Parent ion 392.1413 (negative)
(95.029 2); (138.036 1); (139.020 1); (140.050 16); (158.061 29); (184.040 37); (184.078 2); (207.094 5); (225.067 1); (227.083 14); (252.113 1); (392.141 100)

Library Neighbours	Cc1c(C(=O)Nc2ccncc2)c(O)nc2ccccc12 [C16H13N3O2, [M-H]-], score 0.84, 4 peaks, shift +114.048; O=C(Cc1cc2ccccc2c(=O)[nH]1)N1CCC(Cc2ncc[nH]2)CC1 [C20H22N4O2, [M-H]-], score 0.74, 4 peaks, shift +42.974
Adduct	[M-H]-
Formula	C22H20FN3O3
Fragments	227.083 C13H11N2O2-; 207.094 C11H12FN2O-; 184.040 C11H6NO2-; 158.061 C10H8NO-; 140.050 C10H6N-
Smiles	Cc1c(C(=O)N2CCN(C(=O)c3ccc(F)cc3)CC2)c(O)nc2ccccc12
Instrument	Bruker timsTOF Pro 2
Collision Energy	20/40/60 eV combined
Ccs	198.7
